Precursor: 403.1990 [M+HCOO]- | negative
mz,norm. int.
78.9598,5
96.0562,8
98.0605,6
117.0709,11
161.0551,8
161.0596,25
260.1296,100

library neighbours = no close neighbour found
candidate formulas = C19H26N4O3 (+0.9 ppm), C17H28F2N4S (+1.5 ppm), C19H34O2S2 (+2.2 ppm), C18H31ClN2O3 (-4.3 ppm), C15H32ClFN2O4 (-7.4 ppm); 45 CHNOPSFCl formulas within 10 ppm
formula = C19H26N4O3
fragments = 260.1296 C15H18NO3-, 161.0596 C10H9O2-, 117.0709 C9H9-
smiles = COCc1cccc(CC(=O)N2CCCC(O)(Cc3nncn3C)C2)c1
instrument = Bruker timsTOF Pro 2
collision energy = 40 eV
ccs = 194.5
